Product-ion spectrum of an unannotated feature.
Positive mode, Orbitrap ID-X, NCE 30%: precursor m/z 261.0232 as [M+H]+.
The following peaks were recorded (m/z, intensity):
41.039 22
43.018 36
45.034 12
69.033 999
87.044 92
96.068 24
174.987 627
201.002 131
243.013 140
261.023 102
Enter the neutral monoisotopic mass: 260.0160
Q: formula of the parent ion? C9H14BrN2O2+
Fragmentation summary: 243.013 C9H12BrN2O+, 201.002 C7H10BrN2+, 174.987 C5H8BrN2+, 87.044 C4H7O2+, 69.033 C4H5O+, 43.018 C2H3O+
What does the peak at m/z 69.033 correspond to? C4H5O+
Identify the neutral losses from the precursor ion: H2O (water) to 243.013, C2H4O2 (acetic acid) to 201.002
Suggest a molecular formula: C9H13BrN2O2
Double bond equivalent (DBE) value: 4
Structural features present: carboxylic acid, pyrazole, aryl bromide
Structure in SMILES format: Cc1nn(C(C)CC(=O)O)c(C)c1Br
